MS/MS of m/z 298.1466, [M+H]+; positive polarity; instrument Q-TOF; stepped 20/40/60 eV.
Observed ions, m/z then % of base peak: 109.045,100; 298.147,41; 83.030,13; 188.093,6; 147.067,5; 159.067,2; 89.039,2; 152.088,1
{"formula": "C16H16FN5", "smiles": "N#Cc1nccnc1N1CCN(Cc2cccc(F)c2)CC1"}
